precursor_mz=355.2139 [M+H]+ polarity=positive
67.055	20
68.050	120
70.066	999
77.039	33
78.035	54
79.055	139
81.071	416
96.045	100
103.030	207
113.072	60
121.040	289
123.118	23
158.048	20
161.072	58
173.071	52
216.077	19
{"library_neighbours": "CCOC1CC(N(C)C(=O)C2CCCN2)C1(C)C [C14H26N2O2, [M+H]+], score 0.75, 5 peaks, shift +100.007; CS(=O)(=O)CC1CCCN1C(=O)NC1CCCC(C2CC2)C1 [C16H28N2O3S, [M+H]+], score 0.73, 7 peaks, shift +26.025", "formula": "C20H26N4O2", "fragments": "121.040 C6H5N2O+, 103.030 C6H3N2+, 81.071 C6H9+, 79.055 C6H7+, 70.066 C4H8N+", "diagnostic_ions": "70.066 = pyrrolinium (proline/pyrrolidine immonium)", "rdbe": "10", "smiles": "N#Cc1ccc(OC2CCN(C(=O)NC3CCC4CCCC4C3)C2)nc1", "instrument": "Bruker timsTOF Pro 2", "collision_energy": "60 eV", "ccs": "197.5"}
